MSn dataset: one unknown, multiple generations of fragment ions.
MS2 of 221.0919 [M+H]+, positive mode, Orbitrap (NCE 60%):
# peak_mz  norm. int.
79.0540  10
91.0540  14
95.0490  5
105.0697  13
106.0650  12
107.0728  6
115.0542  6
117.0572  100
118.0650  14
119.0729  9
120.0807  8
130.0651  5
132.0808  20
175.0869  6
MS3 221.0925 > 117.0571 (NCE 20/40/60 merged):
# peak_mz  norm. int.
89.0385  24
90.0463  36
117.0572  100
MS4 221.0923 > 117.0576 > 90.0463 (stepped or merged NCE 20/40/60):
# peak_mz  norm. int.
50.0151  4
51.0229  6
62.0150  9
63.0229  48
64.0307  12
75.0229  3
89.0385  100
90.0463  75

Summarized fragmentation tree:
C11H13N2O3+ -(C3H6NO3)-> C8H7N+ -(CHN)-> C7H6+
State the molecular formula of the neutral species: C11H12N2O3
2D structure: Cc1c(C(=O)O)cccc1N1CCNC1=O
Compound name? 2-methyl-3-(2-oxoimidazolidin-1-yl)benzoic acid
